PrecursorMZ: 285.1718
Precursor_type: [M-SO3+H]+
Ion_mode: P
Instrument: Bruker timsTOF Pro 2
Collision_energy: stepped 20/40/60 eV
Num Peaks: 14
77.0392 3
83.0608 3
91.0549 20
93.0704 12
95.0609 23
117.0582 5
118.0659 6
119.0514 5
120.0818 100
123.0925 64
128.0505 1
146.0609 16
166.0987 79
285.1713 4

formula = C16H20N4O4S
name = 5-({4-[2-(pyridin-3-yl)ethyl]piperazin-1-yl}sulfonyl)furan-2-carboxamide
smiles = NC(=O)c1ccc(S(=O)(=O)N2CCN(CCc3cccnc3)CC2)o1
